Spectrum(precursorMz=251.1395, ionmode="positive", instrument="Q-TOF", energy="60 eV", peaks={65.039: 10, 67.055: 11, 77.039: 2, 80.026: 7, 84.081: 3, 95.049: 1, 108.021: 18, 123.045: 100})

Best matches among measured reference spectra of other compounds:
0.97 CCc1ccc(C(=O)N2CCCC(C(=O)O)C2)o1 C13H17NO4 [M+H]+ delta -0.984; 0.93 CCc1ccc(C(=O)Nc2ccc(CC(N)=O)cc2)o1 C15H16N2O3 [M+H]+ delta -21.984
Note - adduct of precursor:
[M+H]+
State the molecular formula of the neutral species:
C13H18N2O3
Note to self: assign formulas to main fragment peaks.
123.045 C7H7O2+, 108.021 C6H4O2+, 67.055 C5H7+
Elucidated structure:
CCc1ccc(C(=O)N2CCCC(C(N)=O)C2)o1
